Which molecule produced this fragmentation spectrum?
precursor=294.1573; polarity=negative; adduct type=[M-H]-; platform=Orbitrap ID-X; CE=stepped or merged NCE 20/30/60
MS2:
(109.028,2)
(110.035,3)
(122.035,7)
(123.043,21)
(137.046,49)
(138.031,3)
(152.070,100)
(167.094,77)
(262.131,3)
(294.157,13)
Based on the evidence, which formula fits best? C13H21N5O3. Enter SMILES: COc1ncnc(N(C)C)c1NC(=O)NC1(C)CCOC1.
